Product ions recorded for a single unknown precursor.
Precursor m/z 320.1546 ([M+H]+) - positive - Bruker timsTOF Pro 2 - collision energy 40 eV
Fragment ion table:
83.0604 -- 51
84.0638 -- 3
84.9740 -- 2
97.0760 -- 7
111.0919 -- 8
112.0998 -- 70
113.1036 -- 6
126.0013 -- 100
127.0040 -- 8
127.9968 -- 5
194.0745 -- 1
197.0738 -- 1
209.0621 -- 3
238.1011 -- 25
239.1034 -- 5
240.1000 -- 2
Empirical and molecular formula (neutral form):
C15H21N5OS
What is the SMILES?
CCN1CCN(C(=O)c2csnc2C)CC1c1nccn1C
